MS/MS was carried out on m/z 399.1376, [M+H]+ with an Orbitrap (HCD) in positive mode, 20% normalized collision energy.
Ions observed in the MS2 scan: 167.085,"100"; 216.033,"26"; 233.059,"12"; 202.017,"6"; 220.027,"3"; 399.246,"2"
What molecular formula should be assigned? C21H22N2O4S
Major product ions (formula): 233.059 C8H13N2O4S+; 216.033 C8H10NO4S+; 167.085 C13H11+
Proposed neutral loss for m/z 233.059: C13H10
Double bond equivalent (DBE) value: 12
Which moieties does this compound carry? amide, sulfonamide, benzene ring, furan
Structure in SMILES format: Cc1oc(C)c(S(N)(=O)=O)c1C(=O)N(C)Cc1ccccc1-c1ccccc1
